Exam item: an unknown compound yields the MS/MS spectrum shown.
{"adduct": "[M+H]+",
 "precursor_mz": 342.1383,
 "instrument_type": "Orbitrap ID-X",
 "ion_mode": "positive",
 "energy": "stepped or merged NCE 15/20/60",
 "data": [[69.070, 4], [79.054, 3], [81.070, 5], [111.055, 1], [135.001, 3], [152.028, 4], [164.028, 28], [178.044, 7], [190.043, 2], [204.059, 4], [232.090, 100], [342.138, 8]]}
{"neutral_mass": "341.1310", "precursor_ion": "C17H20N5OS+", "fragments": "232.090 C12H14N3S+, 204.059 C10H10N3S+, 178.044 C8H8N3S+, 164.028 C7H6N3S+, 152.028 C6H6N3S+, 135.001 C6H3N2S+, 81.070 C6H9+, 69.070 C5H9+", "formula": "C17H19N5OS", "rdbe": "11", "groups": "piperidine; thiophene; pyrimidine", "smiles": "Cc1ccc(OCC2CCN(c3ncnc4sccc34)CC2)nn1"}
